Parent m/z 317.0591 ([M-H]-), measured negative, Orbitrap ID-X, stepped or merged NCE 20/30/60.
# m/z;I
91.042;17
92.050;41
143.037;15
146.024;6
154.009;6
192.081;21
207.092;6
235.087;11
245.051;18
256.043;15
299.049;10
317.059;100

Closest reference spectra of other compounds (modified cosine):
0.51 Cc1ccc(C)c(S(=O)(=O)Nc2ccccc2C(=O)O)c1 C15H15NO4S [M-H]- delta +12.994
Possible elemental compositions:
C10H14F4N2O3S (+0.8 ppm), C13H16FO6P (-1.5 ppm), C15H14N2O4S (-3.3 ppm); 38 CHNOPSFCl formulas within 5 ppm
Provide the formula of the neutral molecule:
C15H14N2O4S
What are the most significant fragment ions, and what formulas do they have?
299.049 C15H11N2O3S-, 256.043 C14H10NO2S-, 92.050 C6H6N-, 91.042 C6H5N-
Which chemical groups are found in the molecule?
amide; aniline nitrogen; sulfonamide; benzene ring
Record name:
Belinostat
What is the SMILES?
O=C(C=Cc1cccc(S(=O)(=O)Nc2ccccc2)c1)NO
